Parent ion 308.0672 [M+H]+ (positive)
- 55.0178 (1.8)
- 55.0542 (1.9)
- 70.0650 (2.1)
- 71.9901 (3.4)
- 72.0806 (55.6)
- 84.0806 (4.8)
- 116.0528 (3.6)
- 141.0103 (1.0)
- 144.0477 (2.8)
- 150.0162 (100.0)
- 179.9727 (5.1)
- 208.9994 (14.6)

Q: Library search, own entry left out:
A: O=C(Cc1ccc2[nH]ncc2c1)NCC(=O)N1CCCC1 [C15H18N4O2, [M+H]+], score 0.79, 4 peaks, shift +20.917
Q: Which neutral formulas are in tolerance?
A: C9H14F4NO4P (+0.9 ppm), C11H12F3N3O2S (-1.0 ppm), C12H16F2NO2PS (-2.7 ppm), C14H11F2N3OS (+2.7 ppm), C13H16ClF2NOS (-3.2 ppm); 30 CHNOPSFCl formulas within 5 ppm
Q: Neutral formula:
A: C11H12F3N3O2S
Q: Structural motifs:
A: amide; thioether; pyrrolidine; pyrimidine; trifluoromethyl
Q: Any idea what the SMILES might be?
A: O=C(CSc1nc(=O)cc(C(F)(F)F)[nH]1)N1CCCC1
Q: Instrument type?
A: Orbitrap ID-X
Q: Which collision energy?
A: NCE 60%
